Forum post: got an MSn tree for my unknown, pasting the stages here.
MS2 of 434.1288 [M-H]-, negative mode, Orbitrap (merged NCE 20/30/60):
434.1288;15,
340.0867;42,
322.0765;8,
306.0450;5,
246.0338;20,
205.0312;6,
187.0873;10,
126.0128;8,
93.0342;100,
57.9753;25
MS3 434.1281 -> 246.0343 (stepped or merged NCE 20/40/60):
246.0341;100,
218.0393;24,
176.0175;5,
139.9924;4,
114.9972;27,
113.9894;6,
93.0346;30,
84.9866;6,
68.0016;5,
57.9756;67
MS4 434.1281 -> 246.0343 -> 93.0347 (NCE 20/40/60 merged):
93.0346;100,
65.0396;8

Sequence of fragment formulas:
C22H20N5O3S- -(C11H12N2O)-> C11H8N3O2S- -(C5H3N3OS)-> C6H5O-
Predicted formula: C22H21N5O3S. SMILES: Cc1c(C(=O)CSc2n[nH]c(COc3ccccc3)n2)c(=O)n(-c2ccccc2)n1C.
